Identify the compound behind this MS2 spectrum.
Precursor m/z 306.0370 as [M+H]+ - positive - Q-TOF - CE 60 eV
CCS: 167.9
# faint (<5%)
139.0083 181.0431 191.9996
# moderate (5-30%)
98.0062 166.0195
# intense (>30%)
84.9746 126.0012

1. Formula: C13H11N3O2S2
2. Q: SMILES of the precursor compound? COc1cccc2sc(NC(=O)c3csnc3C)nc12
